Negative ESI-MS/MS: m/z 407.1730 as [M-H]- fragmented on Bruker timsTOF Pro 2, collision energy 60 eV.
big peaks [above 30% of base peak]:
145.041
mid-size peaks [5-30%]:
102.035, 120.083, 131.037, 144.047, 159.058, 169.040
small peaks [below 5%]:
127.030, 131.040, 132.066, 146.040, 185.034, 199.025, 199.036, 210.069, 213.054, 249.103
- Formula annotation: C22H24N4O4
- Identify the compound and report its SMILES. COCCN(CC(=O)Nc1cccc(C)c1C)C(=O)c1n[nH]c(=O)c2ccccc12
